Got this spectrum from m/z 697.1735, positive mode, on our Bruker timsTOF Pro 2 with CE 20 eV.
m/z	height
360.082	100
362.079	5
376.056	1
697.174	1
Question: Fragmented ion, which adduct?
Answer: [2M+Na]+
Question: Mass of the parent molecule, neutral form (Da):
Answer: 337.0919
Question: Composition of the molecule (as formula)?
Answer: C15H19N3O2S2
Question: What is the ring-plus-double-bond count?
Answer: 8
